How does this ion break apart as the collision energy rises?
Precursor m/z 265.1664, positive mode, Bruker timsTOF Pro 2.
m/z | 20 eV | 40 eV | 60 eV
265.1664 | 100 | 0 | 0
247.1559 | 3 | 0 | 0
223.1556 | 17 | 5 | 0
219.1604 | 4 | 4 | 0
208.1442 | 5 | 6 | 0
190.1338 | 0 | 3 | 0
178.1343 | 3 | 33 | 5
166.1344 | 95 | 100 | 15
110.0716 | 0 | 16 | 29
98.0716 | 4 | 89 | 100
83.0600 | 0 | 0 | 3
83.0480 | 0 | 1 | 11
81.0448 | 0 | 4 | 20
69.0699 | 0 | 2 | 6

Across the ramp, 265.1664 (C13H21N4O2+) is the base peak at the low end and 98.0716 (C4H8N3+) at the high end.
Q: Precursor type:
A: [M+H]+
Q: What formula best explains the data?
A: C13H20N4O2
Q: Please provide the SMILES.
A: CC(=O)NCC(=O)Nc1cc(C2CCCC2)nn1C
Q: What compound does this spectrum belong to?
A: N-(3-cyclopentyl-1-methyl-1H-pyrazol-5-yl)-2-acetamidoacetamide
